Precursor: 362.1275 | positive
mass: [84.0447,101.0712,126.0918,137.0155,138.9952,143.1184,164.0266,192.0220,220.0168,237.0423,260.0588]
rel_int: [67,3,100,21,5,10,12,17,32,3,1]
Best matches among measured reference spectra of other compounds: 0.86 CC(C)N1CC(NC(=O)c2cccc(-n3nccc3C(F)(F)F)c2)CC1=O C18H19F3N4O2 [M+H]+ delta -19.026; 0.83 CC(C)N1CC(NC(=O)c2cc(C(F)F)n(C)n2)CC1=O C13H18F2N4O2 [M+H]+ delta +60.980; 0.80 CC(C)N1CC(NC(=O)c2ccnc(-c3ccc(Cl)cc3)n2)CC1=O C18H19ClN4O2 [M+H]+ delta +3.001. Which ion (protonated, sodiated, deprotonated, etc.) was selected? [M+H]+. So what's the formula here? C18H20ClN3O3. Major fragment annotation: 220.0168 C11H7ClNO2+, 192.0220 C10H7ClNO+, 164.0266 C9H7ClN+, 126.0918 C7H12NO+, 84.0447 C4H6NO+. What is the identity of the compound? 2-[2-(4-chlorophenyl)-1,3-oxazol-4-yl]-N-[5-oxo-1-(propan-2-yl)pyrrolidin-3-yl]acetamide. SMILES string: C1(NC(=O)Cc2coc(-c3ccc(Cl)cc3)n2)CC(=O)N(C(C)C)C1. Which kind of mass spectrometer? Bruker timsTOF Pro 2. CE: 40 eV. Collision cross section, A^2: 191.1.
